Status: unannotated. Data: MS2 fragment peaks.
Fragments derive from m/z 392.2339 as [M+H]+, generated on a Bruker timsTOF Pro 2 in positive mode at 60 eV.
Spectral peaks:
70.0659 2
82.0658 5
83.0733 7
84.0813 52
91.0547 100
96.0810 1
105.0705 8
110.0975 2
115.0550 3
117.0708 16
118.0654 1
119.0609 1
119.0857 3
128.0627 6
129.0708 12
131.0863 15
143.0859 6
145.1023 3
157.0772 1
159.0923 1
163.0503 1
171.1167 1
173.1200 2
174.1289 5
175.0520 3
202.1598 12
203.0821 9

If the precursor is [M+H]+, then M = 392.2339 - 1.0073 = 391.2266 Da.
Accurate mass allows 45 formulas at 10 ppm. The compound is C24H29N3O2 (+1.7 ppm, 12 rings plus double bonds).
Main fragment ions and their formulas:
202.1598 C14H20N+, loss of C10H10N2O2
131.0863 C10H11+, loss of C14H19N3O2
117.0708 C9H9+, loss of C15H21N3O2
91.0547 C7H7+, loss of C17H23N3O2; benzyl/tropylium
84.0813 C5H10N+, loss of C19H20N2O2
Putative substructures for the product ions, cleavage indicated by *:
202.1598 *CN1CCCC1C(CC)c1ccccc1
131.0863 *C(*)C(CC)c1ccccc1
117.0708 *C(CC)c1ccccc1
91.0547 *C(*)c1ccccc1
Record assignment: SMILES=CCC(c1ccccc1)C1CCCN1Cc1nc2cc(C(=O)O)ccc2n1CC; formula=C24H29N3O2
